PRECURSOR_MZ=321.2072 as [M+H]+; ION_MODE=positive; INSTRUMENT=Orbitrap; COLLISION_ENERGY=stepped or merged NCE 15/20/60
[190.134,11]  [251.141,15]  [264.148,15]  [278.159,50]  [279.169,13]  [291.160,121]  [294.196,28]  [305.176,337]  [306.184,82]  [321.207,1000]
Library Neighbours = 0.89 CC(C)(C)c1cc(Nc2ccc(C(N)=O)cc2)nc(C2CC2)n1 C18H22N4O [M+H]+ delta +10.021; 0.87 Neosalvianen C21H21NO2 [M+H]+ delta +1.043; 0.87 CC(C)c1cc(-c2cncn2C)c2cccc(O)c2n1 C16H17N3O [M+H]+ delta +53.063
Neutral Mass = 320.2001
Formula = C20H24N4
Fragments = 306.184 C19H22N4+; 305.176 C19H21N4+; 291.160 C18H19N4+
Neutral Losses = CH3 (a methyl radical) to 306.184
Smiles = N1(c2cc(C(C)(C)C)nc3c(-c4ccccc4)cnn23)CCCC1
